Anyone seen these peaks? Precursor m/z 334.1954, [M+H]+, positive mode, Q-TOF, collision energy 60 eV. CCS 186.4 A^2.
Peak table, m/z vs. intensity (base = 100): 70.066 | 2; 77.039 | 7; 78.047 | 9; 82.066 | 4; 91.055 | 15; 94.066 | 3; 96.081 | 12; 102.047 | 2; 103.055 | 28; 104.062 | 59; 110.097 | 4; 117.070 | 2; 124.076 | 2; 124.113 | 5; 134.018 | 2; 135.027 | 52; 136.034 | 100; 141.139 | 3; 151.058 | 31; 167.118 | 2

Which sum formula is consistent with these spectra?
C18H27N3OS
Structure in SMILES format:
C(C)(NC(=O)N1CCC2CCN(C)CC21)c1ccc(SC)cc1
